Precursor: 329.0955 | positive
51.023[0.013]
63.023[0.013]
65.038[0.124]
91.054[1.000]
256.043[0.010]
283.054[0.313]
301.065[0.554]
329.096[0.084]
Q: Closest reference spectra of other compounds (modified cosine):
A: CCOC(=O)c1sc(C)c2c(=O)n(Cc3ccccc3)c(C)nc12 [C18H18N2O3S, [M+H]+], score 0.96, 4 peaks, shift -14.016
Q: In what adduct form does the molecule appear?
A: [M+H]+
Q: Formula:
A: C17H16N2O3S
Q: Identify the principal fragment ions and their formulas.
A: 301.065 C15H13N2O3S+, 283.054 C15H11N2O2S+, 91.054 C7H7+
Q: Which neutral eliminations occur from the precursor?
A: C2H4 (ethylene) to 301.065; C2H6O (ethanol) to 283.054
Q: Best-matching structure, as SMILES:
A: CCOC(=O)c1sc(C)c2c(=O)n(Cc3ccccc3)cnc12
Q: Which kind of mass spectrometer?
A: Orbitrap ID-X, MSn scans merged into one pseudo-MS2
Q: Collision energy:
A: merged NCE 20/30/40/60
